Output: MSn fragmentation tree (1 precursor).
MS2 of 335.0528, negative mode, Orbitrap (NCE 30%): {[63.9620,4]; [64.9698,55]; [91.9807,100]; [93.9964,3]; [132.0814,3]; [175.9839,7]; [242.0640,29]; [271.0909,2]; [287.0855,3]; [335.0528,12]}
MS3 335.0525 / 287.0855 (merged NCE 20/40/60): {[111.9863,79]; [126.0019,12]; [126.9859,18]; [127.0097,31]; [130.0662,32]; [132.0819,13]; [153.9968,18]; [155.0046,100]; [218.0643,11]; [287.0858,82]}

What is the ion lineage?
C15H15N2O3S2-, minus OS gives C15H15N2O2S-
Fragmented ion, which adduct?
[M-H]-
Elemental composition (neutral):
C15H16N2O3S2
Structure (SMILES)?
CNS(=O)(=O)c1csc(C(=O)N2CCc3cccc(C)c32)c1
